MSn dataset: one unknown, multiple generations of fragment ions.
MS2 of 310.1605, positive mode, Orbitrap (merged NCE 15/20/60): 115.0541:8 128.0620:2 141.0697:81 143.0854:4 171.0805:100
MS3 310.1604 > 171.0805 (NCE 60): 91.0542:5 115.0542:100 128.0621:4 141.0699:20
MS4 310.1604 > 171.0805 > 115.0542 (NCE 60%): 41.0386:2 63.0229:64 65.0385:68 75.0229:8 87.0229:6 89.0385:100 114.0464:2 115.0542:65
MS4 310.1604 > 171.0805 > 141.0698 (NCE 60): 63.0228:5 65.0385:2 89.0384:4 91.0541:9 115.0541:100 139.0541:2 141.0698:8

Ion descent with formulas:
C20H21FNO+ -(C8H10FN)-> C12H11O+ -(C3H4O)-> C9H7+
C20H21FNO+ -(C8H10FN)-> C12H11O+ -(CH2O)-> C11H9+
What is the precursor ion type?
[M+H]+
So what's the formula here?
C20H20FNO
Suggested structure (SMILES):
Fc1ccccc1CCNCc1c(OC)ccc2ccccc12
